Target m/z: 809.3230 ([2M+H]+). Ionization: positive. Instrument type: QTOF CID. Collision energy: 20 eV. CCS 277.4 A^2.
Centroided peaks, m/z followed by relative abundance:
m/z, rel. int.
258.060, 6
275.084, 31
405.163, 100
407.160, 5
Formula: C24H24N2O2S
Name: 3-phenyl-N-(1,2,3,4-tetrahydronaphthalen-1-yl)-2-[(thiophen-2-yl)formamido]propanamide
Smiles: O=C(NC(Cc1ccccc1)C(=O)NC1CCCc2ccccc21)c1cccs1
